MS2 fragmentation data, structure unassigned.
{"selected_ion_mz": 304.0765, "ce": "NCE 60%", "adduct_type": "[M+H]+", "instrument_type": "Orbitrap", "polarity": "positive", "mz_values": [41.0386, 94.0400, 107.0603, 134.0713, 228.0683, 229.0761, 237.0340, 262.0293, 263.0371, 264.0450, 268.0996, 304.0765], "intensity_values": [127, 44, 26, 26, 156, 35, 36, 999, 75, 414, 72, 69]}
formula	C14H11ClFN5
smiles	Fc1ccc(Nc2ncnc3c2ncn3C2CC2)cc1Cl
